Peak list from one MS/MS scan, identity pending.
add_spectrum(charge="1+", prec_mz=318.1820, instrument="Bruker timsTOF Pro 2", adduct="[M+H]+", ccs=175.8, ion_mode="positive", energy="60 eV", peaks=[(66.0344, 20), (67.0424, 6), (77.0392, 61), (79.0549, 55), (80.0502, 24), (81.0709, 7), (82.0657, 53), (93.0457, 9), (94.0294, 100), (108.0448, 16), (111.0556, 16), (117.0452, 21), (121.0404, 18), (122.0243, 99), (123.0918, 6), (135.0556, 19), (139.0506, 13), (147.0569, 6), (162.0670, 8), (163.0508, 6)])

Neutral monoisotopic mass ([M+H]+): 318.1820 - 1.0073 = 317.1747 Da
With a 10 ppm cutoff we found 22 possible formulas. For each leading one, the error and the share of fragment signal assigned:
C10H23N9OS +0.3 ppm, 74%
C17H23N3O3 +2.5 ppm, 100%
C12H24ClN7O +5.2 ppm, 88%
C11H24N7O2P +5.7 ppm, 94%
C10H20FN9O2 +7.3 ppm, 94%
Top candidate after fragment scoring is C17H23N3O3 at +2.5 ppm with RDBE 8.
Key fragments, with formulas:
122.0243 C6H4NO2+, loss of C11H20N2O
94.0294 C5H4NO+, loss of C12H20N2O2
82.0657 C5H8N+, loss of C12H16N2O3
79.0549 C6H7+, loss of C11H17N3O3
77.0392 C6H5+, loss of C11H19N3O3
Fragment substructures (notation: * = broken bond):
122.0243 *Oc1cc(C(*)=O)ccn1
94.0294 *Oc1cc(*)ccn1
Candidate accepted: CCC(C)Oc1cc(C(=O)N2C3CCC2CC(=O)NC3)ccn1, C17H23N3O3.
